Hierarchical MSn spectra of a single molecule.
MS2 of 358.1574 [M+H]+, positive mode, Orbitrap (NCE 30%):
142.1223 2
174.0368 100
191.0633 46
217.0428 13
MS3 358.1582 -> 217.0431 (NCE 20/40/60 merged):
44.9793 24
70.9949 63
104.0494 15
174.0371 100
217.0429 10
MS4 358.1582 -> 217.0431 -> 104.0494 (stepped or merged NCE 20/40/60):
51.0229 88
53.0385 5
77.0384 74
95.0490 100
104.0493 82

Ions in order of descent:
C19H24N3O2S+ -(C8H15NO)-> C11H9N2OS+ -(C4H3NOS)-> C7H6N+
Formula: C19H23N3O2S
Smiles: O=C(NCc1csc(-c2ccccc2)n1)NC1CCCC2OCCC12
